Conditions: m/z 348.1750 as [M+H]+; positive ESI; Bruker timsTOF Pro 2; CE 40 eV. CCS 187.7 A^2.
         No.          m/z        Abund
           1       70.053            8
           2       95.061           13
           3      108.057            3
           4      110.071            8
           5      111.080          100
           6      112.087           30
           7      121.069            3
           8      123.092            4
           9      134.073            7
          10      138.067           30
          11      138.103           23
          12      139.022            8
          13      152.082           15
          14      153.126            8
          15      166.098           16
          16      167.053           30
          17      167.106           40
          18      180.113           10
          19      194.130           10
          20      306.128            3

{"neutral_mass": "347.1667", "fragments": "167.053 C9H11OS+, 138.067 C6H8N3O+, 112.087 C5H10N3+", "formula": "C18H25N3O2S", "rdbe": "8", "groups": "amide; methoxy; thioether; benzene ring; pyrazole", "smiles": "COc1ccc(SC(C)C(=O)Nc2c(C)nn(C(C)C)c2C)cc1"}
